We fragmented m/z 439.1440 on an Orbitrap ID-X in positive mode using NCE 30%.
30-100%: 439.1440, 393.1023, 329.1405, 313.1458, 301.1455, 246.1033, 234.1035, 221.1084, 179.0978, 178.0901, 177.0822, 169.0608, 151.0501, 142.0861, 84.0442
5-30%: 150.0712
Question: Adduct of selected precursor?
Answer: [M+H]+
Question: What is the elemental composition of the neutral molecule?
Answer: C19H23FN4O5S
Question: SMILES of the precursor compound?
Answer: CCOC(=O)C1=CN(CC(=O)N2CCN(c3ccc(F)cc3)CC2)S(=O)(=O)N=C1C
